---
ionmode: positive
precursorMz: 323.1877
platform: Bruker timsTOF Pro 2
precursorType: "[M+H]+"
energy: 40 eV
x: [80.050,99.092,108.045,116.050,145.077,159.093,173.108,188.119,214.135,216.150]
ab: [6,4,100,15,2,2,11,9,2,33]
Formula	C19H22N4O
Smiles	c1cc(C#N)ccc1CN1CCCN(C(=O)c2c[nH]cc2C)CC1
